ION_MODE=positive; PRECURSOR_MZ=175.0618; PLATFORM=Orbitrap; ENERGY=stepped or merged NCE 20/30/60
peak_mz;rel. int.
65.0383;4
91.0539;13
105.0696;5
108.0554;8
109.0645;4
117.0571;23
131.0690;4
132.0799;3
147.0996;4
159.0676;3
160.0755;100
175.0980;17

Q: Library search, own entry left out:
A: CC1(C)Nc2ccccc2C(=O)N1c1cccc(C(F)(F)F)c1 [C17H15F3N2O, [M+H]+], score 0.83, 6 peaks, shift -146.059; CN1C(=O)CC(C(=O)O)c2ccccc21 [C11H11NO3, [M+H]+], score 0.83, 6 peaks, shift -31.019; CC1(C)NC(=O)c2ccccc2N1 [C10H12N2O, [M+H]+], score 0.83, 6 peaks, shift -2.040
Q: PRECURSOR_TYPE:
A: [M+H-H2O]+
Q: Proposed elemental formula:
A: C8H8N4O2
Q: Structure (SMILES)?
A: Cn1ccc(-n2cnc(C(=O)O)c2)n1
Q: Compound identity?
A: 1-(1-methyl-1H-pyrazol-3-yl)-1H-imidazole-4-carboxylic acid
